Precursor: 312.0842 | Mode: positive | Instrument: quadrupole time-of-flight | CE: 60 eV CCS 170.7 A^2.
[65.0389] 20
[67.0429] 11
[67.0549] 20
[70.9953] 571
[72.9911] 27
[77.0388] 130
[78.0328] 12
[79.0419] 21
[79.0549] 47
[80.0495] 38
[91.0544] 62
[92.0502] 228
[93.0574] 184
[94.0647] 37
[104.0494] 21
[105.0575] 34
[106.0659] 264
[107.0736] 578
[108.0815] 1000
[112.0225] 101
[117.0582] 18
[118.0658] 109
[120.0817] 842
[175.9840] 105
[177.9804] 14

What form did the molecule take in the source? [M+H]+
Molecular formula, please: C13H17N3O2S2
Annotation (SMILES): Cc1nc(C)c(S(=O)(=O)NCCc2ccncc2C)s1
What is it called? 2,4-dimethyl-N-[2-(3-methylpyridin-4-yl)ethyl]-1,3-thiazole-5-sulfonamide
